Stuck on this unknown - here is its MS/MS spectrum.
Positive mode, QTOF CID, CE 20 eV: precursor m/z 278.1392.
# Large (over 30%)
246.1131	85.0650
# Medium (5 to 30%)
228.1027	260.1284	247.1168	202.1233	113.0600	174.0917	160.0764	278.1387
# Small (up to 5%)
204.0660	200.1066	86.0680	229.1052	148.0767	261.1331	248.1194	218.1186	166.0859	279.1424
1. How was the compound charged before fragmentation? [M+H]+
2. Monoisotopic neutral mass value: 277.1314
3. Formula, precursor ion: C15H20NO4+
4. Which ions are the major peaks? 260.1284 C15H18NO3+; 246.1131 C14H16NO3+; 228.1027 C14H14NO2+; 202.1233 C13H16NO+; 85.0650 C5H9O+
5. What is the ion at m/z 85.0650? C5H9O+
6. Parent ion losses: H2O (water) to 260.1284; CH4O (methanol) to 246.1131
7. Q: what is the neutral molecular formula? C15H19NO4
8. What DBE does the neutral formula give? 7
9. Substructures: carboxylic acid; amide; methoxy; benzene ring
10. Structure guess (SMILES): COC1(C(=O)Nc2cc(C(=O)O)c(C)cc2C)CCC1
